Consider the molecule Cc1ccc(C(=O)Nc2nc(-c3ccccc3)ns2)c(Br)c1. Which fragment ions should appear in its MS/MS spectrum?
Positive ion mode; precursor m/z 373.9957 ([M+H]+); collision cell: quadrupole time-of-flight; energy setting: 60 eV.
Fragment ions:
mz=90.047 int=100 (C7H6+) / mz=168.965 int=89 (C7H6Br+) / mz=196.960 int=60 (C8H6BrO+) / mz=89.039 int=44 (C7H5+)
